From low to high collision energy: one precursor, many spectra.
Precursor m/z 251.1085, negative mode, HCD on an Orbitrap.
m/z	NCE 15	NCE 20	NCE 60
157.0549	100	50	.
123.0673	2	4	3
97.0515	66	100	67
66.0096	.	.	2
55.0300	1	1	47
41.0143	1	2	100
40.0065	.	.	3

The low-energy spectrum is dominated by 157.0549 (C5H9N4S-), the high-energy spectrum by 41.0143 (CHN2-).
Adduct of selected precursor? [M-H]-
Give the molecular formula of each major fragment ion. 157.0549 C5H9N4S-, 97.0515 C3H5N4-, 55.0300 C2H3N2-, 41.0143 CHN2-
Molecular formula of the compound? C10H16N6S
Name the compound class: Azoles / Imidazoles
Structure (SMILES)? CN=C(NC#N)NCCSCc1nc[nH]c1C
Identified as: cimetidine
